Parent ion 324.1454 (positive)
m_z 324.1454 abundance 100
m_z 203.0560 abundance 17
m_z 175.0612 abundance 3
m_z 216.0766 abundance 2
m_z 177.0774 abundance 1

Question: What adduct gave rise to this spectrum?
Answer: [M+H]+
Question: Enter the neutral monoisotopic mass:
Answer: 323.1382
Question: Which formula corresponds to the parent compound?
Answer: C17H17N5O2
Question: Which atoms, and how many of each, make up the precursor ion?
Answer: C17H18N5O2+
Question: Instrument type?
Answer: Orbitrap ID-X
Question: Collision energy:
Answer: NCE 20%
